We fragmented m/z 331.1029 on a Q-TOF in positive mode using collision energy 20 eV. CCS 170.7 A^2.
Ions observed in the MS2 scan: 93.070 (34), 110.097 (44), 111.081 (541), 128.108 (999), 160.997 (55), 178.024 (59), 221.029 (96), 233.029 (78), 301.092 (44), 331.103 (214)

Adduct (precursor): [M+H]+. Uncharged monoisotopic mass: 330.0947. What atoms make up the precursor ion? C15H18ClF2N2O2+. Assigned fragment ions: 233.029 C9H8ClF2N2O+; 221.029 C8H8ClF2N2O+; 178.024 C7H7ClF2N+; 128.108 C7H14NO+; 111.081 C7H11O+. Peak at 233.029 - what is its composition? C9H8ClF2N2O+. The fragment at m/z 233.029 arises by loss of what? C6H10O. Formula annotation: C15H17ClF2N2O2. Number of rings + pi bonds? 7. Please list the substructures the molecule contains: urea, benzene ring, aryl fluoride, aryl chloride. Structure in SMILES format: O=C(NCc1cc(F)c(Cl)cc1F)NC1CC12CCOCC2.
